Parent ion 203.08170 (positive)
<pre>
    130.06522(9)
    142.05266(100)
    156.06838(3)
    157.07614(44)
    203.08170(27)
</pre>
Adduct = [M+H]+
Neutral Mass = 202.0742
Formula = C11H10N2O2
Fragments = 157.07614 C10H9N2+; 156.06838 C10H8N2+; 142.05266 C9H6N2+
Rdbe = 8
Smiles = Cn1cc(-c2ccccc2)nc1C(=O)O
Instrument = Orbitrap ID-X
Collision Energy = 45% (normalized)
